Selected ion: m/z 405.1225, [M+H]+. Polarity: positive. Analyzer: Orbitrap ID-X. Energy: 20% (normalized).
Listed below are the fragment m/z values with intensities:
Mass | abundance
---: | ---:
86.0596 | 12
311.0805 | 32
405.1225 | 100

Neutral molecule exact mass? 404.1154. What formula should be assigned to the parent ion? C18H21N4O5S+. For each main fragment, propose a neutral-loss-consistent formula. 311.0805 C12H15N4O4S+; 86.0596 C4H8NO+. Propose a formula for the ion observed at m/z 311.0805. C12H15N4O4S+. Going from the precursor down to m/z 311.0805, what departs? C6H6O. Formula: C18H20N4O5S. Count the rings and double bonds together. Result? 11. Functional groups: sulfonamide, benzene ring, pyridine, morpholine. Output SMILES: O=c1n(CCOc2ccccc2)nc2ccc(S(=O)(=O)N3CCOCC3)cn12.
